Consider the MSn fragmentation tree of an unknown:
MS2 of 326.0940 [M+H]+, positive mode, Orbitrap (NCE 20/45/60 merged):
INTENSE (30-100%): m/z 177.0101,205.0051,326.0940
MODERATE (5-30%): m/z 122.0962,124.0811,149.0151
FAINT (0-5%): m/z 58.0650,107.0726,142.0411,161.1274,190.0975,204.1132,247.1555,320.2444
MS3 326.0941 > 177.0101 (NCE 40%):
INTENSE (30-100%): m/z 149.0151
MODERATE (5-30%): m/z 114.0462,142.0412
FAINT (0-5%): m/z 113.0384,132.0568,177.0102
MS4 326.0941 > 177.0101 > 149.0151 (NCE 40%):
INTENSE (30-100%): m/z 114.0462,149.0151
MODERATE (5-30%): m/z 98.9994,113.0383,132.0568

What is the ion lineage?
C19H17ClNO2+ -(C9H11NO)-> C10H6ClO+ -(CO)-> C9H6Cl+
{"formula": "C19H16ClNO2", "smiles": "Cc1cccc(C)c1NC(=O)C1=Cc2cc(Cl)ccc2OC=C1", "name": "7-chloro-N-(2,6-dimethylphenyl)-1-benzoxepine-4-carboxamide"}
